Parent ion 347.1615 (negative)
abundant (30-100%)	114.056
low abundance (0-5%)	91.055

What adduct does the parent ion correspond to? [M-H]-
Candidate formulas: C18H24N2O5 (+0.7 ppm), C11H24N8O3S (-1.2 ppm), C11H21F5N6O (-2.7 ppm), C19H20N6O (-3.1 ppm); 28 CHNOPSFCl formulas within 5 ppm
Composition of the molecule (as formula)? C18H24N2O5
Formula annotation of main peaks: 114.056 C5H8NO2-
Does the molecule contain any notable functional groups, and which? carboxylic acid, amide, secondary amine, benzene ring, pyrrolidine
Write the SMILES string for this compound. CC(NC(CCc1ccccc1)C(=O)O)C(=O)N1CCCC1C(=O)O
What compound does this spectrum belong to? Enalaprilat
MS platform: Orbitrap ID-X
Which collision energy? 30% (normalized)
